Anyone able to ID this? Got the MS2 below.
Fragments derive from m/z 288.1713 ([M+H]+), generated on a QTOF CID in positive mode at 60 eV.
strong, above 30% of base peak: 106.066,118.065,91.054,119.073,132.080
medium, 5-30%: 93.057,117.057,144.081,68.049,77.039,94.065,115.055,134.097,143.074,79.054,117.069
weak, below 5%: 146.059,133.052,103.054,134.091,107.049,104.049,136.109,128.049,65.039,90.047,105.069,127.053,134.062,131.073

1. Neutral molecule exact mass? 287.1634
2. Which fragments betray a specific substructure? 91.054 = benzyl/tropylium, 77.039 = phenyl
3. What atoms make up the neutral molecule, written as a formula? C16H21N3O2
4. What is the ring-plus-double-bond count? 8
5. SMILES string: c1(NC(=O)C(=O)N(C)C(C)CC#N)ccccc1CCC
